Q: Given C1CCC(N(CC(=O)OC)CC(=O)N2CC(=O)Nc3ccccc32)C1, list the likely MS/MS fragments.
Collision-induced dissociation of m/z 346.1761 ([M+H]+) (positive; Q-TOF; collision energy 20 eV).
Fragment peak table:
(74.061,0.03) <C3H8NO+>, (102.055,0.50) <C4H8NO2+>, (170.118,1.00) <C9H16NO2+>, (218.093,0.04) <C11H12N3O2+>, (278.114,0.15) <C13H16N3O4+>, (286.156,0.07) <C16H20N3O2+>, (346.177,0.45) <C18H24N3O4+>
CCS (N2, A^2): 183.2
